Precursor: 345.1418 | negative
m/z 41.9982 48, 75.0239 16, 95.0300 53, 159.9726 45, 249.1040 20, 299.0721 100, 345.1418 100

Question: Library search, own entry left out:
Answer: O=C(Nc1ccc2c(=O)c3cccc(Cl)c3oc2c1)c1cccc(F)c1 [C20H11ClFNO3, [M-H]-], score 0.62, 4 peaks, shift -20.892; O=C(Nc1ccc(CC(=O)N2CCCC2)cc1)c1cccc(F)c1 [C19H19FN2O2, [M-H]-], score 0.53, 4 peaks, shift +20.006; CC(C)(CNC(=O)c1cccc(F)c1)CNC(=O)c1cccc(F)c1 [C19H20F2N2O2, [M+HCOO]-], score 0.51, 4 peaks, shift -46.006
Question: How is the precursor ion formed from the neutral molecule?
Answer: [M-H]-
Question: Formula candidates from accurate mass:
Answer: C19H20F2N2O2 (-0.6 ppm), C10H22F3N6O2P (-0.9 ppm), C20H24FO2P (-2.1 ppm), C12H20F2N8S (-2.6 ppm), C14H18N8O3 (-3.2 ppm); 33 CHNOPSFCl formulas within 5 ppm
Question: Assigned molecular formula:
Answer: C19H20F2N2O2
Question: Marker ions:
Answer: 41.9982 = cyanate
Question: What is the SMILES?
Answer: c1(C(=O)NCC(C)(C)CNC(=O)c2ccccc2F)ccccc1F
Question: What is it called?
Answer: 2-fluoro-N-{3-[(2-fluorobenzoyl)amino]-2,2-dimethylpropyl}benzamide
Question: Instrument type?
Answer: Orbitrap ID-X, MSn scans merged into one pseudo-MS2
Question: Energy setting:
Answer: NCE 20/30/40/60 merged
